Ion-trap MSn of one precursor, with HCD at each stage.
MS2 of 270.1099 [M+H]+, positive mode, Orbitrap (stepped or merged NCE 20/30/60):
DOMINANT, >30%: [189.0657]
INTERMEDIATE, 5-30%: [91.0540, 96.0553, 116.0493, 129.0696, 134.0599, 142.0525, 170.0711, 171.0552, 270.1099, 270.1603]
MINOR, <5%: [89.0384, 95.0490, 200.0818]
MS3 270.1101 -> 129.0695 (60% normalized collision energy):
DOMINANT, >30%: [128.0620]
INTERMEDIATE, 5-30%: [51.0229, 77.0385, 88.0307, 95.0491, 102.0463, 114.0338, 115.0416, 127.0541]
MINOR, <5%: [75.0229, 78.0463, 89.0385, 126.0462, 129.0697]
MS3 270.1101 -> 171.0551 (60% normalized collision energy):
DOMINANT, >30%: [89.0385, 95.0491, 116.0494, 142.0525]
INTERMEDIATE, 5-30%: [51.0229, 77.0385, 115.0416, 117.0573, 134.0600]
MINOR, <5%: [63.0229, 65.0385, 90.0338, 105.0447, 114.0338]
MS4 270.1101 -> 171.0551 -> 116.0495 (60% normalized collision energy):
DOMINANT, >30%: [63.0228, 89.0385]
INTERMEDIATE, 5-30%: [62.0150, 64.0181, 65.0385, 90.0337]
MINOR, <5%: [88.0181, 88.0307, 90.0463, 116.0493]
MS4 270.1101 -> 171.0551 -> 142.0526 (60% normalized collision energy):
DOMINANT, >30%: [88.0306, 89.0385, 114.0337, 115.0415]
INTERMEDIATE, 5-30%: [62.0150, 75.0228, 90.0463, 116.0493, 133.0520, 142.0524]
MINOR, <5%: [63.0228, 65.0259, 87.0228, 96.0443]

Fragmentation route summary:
C12H12N7O+ -(C2H5N5)-> C10H7N2O+ -(C2HNO)-> C8H6N+
C12H12N7O+ -(C2H5N5)-> C10H7N2O+ -(CHO)-> C9H6N2+
{"formula": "C12H11N7O", "smiles": "O=C(NCc1nn[nH]n1)c1ccn(-c2ccccc2)n1"}
